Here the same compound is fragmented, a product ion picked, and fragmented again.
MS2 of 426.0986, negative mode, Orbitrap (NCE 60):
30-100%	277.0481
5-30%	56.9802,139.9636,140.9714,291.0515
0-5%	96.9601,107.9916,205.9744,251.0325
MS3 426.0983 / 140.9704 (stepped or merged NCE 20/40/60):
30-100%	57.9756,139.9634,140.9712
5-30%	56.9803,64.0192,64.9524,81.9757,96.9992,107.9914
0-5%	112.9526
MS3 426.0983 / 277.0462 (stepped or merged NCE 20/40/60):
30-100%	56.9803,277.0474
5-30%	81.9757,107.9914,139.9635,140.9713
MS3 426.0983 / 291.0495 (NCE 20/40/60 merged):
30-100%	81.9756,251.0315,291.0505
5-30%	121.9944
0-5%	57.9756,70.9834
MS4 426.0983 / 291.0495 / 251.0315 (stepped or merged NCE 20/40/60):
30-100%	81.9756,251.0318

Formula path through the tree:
C18H24N3O3S3-, minus C5H11NO2S gives C13H13N2OS2-
{"adduct": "[M-H]-", "formula": "C18H25N3O3S3", "smiles": "CCC(C)(C)NS(=O)(=O)c1cc(-c2nc(C)c(C(=O)N3CCCC3)s2)cs1", "name": "4-[4-METHYL-5-(PYRROLIDINE-1-CARBONYL)-1,3-THIAZOL-2-YL]-N-(2-METHYLBUTAN-2-YL)THIOPHENE-2-SULFONAMIDE"}
